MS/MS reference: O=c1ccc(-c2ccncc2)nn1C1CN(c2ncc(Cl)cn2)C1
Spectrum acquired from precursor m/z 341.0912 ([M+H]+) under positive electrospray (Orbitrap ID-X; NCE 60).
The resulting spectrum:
> 30 %:
147.055 145.076
5–30 %:
200.082 173.071 172.087 168.032 160.063
≤ 5 %:
105.044
